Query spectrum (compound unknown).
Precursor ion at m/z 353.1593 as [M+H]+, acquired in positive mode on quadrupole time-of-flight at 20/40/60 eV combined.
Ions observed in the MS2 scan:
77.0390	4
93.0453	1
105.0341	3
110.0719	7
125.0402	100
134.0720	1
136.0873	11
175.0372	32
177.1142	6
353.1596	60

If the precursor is [M+H]+, then M = 353.1593 - 1.0073 = 352.1520 Da.
Accurate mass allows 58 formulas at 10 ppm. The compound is C17H19F3N4O (+2.6 ppm, 9 rings plus double bonds).
Product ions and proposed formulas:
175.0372 C8H6F3O+, loss of C9H14N4
136.0873 C7H10N3+, loss of C10H10F3NO
125.0402 C7H6FO+, loss of C10H14F2N4
77.0390 C6H5+, loss of C11H15F3N4O; phenyl
Verdict: Cc1nccnc1N1CCN(Cc2ccc(OC(F)F)c(F)c2)CC1 (formula C17H19F3N4O).
